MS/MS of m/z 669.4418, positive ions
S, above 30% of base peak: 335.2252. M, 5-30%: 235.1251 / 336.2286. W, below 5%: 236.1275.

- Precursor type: [2M+H]+
- what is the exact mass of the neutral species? 334.2169
- Composition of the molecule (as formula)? C18H27FN4O
- MS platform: Bruker timsTOF Pro 2
- CE: stepped 20/40/60 eV
- CCS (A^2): 270.5
